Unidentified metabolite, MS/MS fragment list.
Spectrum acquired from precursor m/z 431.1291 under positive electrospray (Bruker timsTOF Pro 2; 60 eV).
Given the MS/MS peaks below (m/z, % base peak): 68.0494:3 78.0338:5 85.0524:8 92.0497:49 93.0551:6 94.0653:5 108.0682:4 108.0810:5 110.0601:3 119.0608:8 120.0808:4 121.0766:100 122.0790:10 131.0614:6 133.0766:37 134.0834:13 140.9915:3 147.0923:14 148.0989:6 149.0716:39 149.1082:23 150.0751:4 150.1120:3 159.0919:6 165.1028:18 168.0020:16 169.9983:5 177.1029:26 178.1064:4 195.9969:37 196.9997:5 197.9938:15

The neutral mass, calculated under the [M+H]+ assumption, is 431.1291 - 1.0073 = 430.1218 Da.
Of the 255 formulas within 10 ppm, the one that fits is C21H20ClFN4O3 (+2.4 ppm, RDBE 13).
Annotated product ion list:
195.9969 C9H4ClFNO+, loss of C12H17N3O2
168.0020 C8H4ClFN+, loss of C13H17N3O3
165.1028 C9H13N2O+, loss of C12H8ClFN2O2
159.0919 C10H11N2+, loss of C11H10ClFN2O3
133.0766 C8H9N2+, loss of C13H12ClFN2O3
119.0608 C7H7N2+, loss of C14H14ClFN2O3
94.0653 C6H8N+, loss of C15H13ClFN3O3
92.0497 C6H6N+, loss of C15H15ClFN3O3
78.0338 C5H4N+, loss of C16H17ClFN3O3
Rough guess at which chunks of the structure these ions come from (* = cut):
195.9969 *c1onc(-c2c(F)cccc2Cl)c1*
165.1028 *c1cccnc1N1CCOCC1
94.0653 *Cc1cccnc1*
92.0497 *Cc1cccnc1*
So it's Cc1onc(-c2c(F)cccc2Cl)c1C(=O)NCc1cccnc1N1CCOCC1, which fits C21H20ClFN4O3.
